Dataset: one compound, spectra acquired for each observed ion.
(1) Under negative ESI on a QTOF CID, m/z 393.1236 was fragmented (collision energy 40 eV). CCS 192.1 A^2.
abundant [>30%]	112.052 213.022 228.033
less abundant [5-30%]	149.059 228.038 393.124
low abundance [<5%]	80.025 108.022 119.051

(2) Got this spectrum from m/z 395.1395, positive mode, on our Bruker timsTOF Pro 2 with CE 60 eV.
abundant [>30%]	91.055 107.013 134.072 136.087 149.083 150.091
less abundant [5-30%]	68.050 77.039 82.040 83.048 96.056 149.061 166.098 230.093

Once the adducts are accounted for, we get 394.1309 from 393.1236 as [M-H]-, 394.1322 from 395.1395 as [M+H]+.
{"formula": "C17H22N4O5S", "fragments": "from the [M+H]+ precursor, 149.083 C7H9N4+, 136.087 C7H10N3+, 134.072 C7H8N3+, 107.013 C6H3O2+, 91.055 C7H7+", "smiles": "C1CC(NS(=O)(=O)c2ccc3c(c2)OCCCO3)c2nc(COC)nn2C1"}
